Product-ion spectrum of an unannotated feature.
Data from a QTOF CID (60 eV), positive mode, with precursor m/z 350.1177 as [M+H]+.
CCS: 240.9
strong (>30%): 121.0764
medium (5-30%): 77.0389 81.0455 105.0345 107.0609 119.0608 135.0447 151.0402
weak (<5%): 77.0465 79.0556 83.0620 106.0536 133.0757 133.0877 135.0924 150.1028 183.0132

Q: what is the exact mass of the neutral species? 349.1096. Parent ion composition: C16H20N3O4S+. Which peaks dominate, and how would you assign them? 135.0447 C8H7O2+, 121.0764 C7H9N2+, 119.0608 C7H7N2+, 107.0609 C6H7N2+, 106.0536 C6H6N2+, 105.0345 C7H5O+, 81.0455 C4H5N2+, 77.0389 C6H5+. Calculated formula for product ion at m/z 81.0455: C4H5N2+. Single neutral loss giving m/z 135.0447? C8H13N3O2S. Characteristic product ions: 77.0389 = phenyl. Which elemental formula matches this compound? C16H19N3O4S. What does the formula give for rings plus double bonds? 9. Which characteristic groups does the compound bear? sulfonamide, benzene ring, imidazole. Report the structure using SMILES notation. c1(C)cc2c(cc1S(=O)(=O)NCC1CCn3ccnc3C1)OCO2. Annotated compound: N-({5H,6H,7H,8H-imidazo[1,2-a]pyridin-7-yl}methyl)-6-methyl-1,3-dioxaindane-5-sulfonamide.
